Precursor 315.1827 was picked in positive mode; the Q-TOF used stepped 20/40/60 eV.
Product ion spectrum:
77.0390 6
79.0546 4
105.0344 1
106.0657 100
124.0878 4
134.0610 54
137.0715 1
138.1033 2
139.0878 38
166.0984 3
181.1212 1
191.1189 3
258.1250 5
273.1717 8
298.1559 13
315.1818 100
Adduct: [M+H]+
Formula: C17H22N4O2
Groups: amide, tertiary amine, benzene ring, piperidine
Smiles: Cc1nnc(C2CCCN(Cc3ccc(C(N)=O)cc3)C2C)o1
